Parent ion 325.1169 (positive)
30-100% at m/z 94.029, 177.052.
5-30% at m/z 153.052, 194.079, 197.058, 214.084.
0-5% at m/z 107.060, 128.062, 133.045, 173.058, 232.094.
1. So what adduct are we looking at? [M+H]+
2. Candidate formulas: C12H17N6O3P (-1.1 ppm), C16H15F3N2O2 (+3.3 ppm), C10H17F5N2O4 (-3.8 ppm), C13H19F3N2O2S (-7.1 ppm), C13H16N4O6 (+8.1 ppm); 61 CHNOPSFCl formulas within 10 ppm
3. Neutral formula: C16H15F3N2O2
4. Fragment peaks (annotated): 214.084 C11H11F3N+, 197.058 C11H8F3+, 94.029 C5H4NO+
5. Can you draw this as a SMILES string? O=C(c1ccc[nH]1)N1CC(O)CC1c1ccc(C(F)(F)F)cc1
6. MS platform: Bruker timsTOF Pro 2
7. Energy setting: 40 eV
8. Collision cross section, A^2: 171.3
